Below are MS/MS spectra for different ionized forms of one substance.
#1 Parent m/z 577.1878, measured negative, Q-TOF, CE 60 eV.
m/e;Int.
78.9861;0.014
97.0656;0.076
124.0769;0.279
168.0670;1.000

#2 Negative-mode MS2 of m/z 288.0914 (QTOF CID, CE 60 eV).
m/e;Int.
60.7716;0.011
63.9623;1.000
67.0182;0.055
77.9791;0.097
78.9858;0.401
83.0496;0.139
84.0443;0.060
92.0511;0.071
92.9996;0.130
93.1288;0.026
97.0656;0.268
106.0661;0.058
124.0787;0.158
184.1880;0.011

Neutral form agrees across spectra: 289.0975 from 577.1878 as [2M-H]-; 289.0987 from 288.0914 as [M-H]-.
Give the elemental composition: C12H19NO5S
Peak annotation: from the [2M-H]- precursor, 168.0670 C8H10NO3-, 124.0769 C7H10NO-, 97.0656 C6H9O-
Structure, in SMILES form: CC(CS(C)(=O)=O)N(C(=O)C1CC1C(=O)O)C1CC1
Name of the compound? 2-[cyclopropyl(1-methanesulfonylpropan-2-yl)carbamoyl]cyclopropane-1-carboxylic acid
